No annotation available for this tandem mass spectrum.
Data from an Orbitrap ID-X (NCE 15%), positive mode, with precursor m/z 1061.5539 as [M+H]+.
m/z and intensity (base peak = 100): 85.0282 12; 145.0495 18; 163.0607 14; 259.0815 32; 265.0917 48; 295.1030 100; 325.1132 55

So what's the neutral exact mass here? 1060.5454
Parent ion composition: C52H85O22+
Assigned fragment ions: 325.1132 C12H21O10+, 295.1030 C11H19O9+, 265.0917 C10H17O8+, 259.0815 C11H15O7+, 163.0607 C6H11O5+, 145.0495 C6H9O4+, 85.0282 C4H5O2+
Give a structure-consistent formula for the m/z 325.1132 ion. C12H21O10+
Assign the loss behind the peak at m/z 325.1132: C40H64O12
Proposed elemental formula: C52H84O22
Equivalents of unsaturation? 11
Compound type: Lipids and lipid-like molecules > Prenol lipids > Terpene glycosides
Origin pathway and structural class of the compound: Terpenoids / Triterpenoids / Oleanane triterpenoids
Which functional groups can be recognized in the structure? carboxylic acid, alcohol, glycoside
Q: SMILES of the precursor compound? CC1(C)CCC2(C(=O)O)C(O)CC3(C)C(=CCC4C5(C)CCC(OC6OC(COC7OCC(O)C(O)C7OC7OCC(O)C(O)C7O)C(O)C(O)C6OC6OC(CO)C(O)C(O)C6O)C(C)(C)C5CCC43C)C2C1
Exam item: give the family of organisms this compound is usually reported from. Fabaceae
